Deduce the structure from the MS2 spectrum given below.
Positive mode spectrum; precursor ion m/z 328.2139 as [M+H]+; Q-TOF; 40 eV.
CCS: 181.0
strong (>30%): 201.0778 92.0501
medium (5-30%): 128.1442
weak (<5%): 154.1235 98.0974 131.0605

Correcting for [M+H]+, the parent compound comes out at 328.2139 - 1.0073 = 327.2066 Da.
Mass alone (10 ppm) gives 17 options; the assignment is C18H25N5O, error +2.2 ppm, RDBE 9.
Assign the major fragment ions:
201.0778 C10H9N4O+, loss of C8H17N
154.1235 C9H16NO+, loss of C9H10N4
128.1442 C8H18N+, loss of C10H8N4O
92.0501 C6H6N+, loss of C12H20N4O
Substructure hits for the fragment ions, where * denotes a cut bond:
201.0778 *C(=O)Nc1ccnn1Cc1ccccn1
154.1235 *C(=O)N1CCCC(CC)CC1
128.1442 *N1CCCC(CC)CC1
92.0501 *Cc1ccccn1
The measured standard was 4-ethyl-N-{1-[(pyridin-2-yl)methyl]-1H-pyrazol-5-yl}azepane-1-carboxamide (C18H25N5O), SMILES C(c1ccccn1)n1nccc1NC(=O)N1CCCC(CC)CC1.
